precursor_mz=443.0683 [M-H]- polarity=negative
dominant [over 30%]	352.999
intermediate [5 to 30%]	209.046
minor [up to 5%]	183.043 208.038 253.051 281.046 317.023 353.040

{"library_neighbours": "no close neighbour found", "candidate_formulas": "C21H18Cl2N4O3 (0.0 ppm), C19H14ClFN6O4 (+1.5 ppm), C22H18ClF5S (+4.0 ppm); 181 CHNOPSFCl formulas within 5 ppm", "formula": "C21H18Cl2N4O3", "rdbe": "14", "smiles": "COCC(C)OC(=O)c1c(N)n(-c2cc(Cl)cc(Cl)c2)c2nc3ccccc3nc12", "instrument": "Orbitrap ID-X", "collision_energy": "60% (normalized)"}
